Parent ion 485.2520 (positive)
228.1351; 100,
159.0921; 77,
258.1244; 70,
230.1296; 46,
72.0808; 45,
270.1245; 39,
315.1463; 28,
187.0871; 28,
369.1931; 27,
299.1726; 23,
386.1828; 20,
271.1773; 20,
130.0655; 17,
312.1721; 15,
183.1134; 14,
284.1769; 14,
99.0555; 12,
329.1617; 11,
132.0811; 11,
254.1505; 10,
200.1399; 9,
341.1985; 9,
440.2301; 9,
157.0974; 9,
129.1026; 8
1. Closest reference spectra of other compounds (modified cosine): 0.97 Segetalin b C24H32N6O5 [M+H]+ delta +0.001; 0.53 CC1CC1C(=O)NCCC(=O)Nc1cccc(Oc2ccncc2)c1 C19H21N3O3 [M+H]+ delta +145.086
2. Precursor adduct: [M+H]+
3. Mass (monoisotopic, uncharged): 484.2434
4. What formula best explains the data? C24H32N6O5
5. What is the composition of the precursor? C24H33N6O5+
6. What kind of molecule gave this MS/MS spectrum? Carboxylic acids and derivatives / Amino acids, peptides, and analogues
7. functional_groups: lactam; benzene ring; indole
8. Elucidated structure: CC1NC(=O)CNC(=O)C(C(C)C)NC(=O)C(C)NC(=O)C(Cc2c[nH]c3ccccc23)NC1=O
9. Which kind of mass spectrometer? Orbitrap ID-X
10. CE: 30% (normalized)
